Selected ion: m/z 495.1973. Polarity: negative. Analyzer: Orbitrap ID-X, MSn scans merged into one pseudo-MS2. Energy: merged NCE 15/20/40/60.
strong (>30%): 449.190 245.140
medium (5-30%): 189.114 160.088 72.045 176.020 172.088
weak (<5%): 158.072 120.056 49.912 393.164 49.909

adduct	[M+HCOO]-
formula	C21H25F3N6O2
fragments	449.190 C21H24F3N6O2-; 245.140 C13H17N4O-; 189.114 C10H13N4-; 160.088 C9H10N3-; 72.045 C3H6NO-
rdbe	11
class	Organoheterocyclic compounds > Pyridopyrimidines
smiles	CCC(=O)N1CCC(Nc2ncnc3c2CN(c2cnc(OC)c(C(F)(F)F)c2)CC3)C1
name	Leniolisib
